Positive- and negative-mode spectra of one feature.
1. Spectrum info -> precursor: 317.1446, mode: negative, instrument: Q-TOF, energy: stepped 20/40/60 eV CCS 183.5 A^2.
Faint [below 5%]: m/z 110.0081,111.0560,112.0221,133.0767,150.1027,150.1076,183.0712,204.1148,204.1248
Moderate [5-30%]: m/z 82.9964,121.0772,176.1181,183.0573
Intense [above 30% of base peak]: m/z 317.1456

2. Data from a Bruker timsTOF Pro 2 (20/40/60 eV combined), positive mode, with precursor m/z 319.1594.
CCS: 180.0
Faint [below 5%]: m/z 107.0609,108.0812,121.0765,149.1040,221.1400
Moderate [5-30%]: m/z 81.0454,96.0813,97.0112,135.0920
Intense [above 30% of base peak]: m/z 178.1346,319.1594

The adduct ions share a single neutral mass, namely 318.1519 from 317.1446 as [M-H]-, 318.1521 from 319.1594 as [M+H]+.
- Candidate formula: C16H22N4OS
- Write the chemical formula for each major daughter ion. from the [M+H]+ precursor, 178.1346 C10H16N3+; 135.0920 C8H11N2+; 97.0112 C5H5S+; 96.0813 C6H10N+; 81.0454 C4H5N2+
- Proposed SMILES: CC(C(=O)NCc1cccs1)N1CCCC(c2ccn[nH]2)C1
